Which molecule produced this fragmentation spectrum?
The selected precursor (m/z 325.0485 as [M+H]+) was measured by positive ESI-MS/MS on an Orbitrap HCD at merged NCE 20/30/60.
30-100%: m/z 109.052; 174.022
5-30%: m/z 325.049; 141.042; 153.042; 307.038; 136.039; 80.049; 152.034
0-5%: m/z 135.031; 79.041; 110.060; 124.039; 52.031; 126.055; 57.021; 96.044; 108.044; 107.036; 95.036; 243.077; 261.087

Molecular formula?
C13H12N2O6S
Putative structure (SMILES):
COc1cncc(S(=O)(=O)Nc2ccc(C(=O)O)cc2O)c1
